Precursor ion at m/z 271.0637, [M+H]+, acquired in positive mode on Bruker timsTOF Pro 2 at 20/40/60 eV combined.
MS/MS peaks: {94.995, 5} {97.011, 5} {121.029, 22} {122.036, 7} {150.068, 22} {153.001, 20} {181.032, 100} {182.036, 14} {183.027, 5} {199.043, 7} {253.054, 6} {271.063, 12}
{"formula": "C12H14O5S", "smiles": "O=C(O)CCS(=O)c1ccc2c(c1)OCCCO2"}
